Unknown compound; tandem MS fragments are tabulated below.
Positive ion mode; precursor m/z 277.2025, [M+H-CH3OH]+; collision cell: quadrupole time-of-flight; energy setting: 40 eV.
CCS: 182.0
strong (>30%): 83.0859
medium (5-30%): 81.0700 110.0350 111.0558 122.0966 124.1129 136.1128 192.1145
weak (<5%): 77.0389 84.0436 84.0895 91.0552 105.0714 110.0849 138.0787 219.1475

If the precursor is [M+H-CH3OH]+, then M = 277.2025 + 31.0189 = 308.2214 Da.
10 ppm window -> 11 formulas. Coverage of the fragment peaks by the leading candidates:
C16H28N4O2 +0.7 ppm, 96%
C13H29FN4O3 -3.0 ppm, 67%
C14H33N2O3P -4.7 ppm, 75%
C15H33ClN2O2 -5.2 ppm, 65%
C9H25FN10O +5.7 ppm, 87%
The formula C16H28N4O2 best accounts for the observed fragments, at +0.7 ppm and RDBE 5.
What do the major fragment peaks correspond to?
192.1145 C10H14N3O+, loss of C5H11N
110.0350 C4H4N3O+, loss of C11H21N
84.0436 C4H6NO+, loss of C11H19N3
83.0859 C6H11+, loss of C9H14N4O
81.0700 C6H9+, loss of C9H16N4O
Fragment-to-structure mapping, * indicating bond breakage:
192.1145 *C(=O)c1nnn(CC2CCCC2)c1C
110.0350 *C(=O)c1nnn(*)c1C
84.0436 *NCC(*)(C)OC
83.0859 *CC1CCCC1
Assigned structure CCC(C)(CNC(=O)c1nnn(CC2CCCC2)c1C)OC; molecular formula C16H28N4O2.
